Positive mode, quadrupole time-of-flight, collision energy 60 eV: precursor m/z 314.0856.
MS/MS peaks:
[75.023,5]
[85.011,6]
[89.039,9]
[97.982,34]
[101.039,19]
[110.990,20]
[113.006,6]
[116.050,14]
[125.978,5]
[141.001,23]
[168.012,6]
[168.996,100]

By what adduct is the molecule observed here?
[M+H]+
Elemental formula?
C17H15NO3S
Which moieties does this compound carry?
ester, amide, methoxy, benzene ring, thiophene, alkyne
Enter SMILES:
c1ccc(C#C)cc1N(CC)C(=O)c1ccc(C(=O)OC)s1
Compound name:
methyl 5-[ethyl(3-ethynylphenyl)carbamoyl]thiophene-2-carboxylate
